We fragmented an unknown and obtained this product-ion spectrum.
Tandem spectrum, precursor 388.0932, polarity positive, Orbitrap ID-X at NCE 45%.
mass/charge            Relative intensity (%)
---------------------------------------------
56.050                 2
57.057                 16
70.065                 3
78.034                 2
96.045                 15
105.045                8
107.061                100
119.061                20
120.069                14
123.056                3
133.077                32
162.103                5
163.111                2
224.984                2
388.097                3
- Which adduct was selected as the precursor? [M+H]+
- Molecular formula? C16H16F3N3O3S
- Structure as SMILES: n1ccccc1N1CC(N(C)S(=O)(=O)c2ccccc2OC(F)(F)F)C1
- What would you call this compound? N-methyl-N-[1-(pyridin-2-yl)azetidin-3-yl]-2-(trifluoromethoxy)benzene-1-sulfonamide
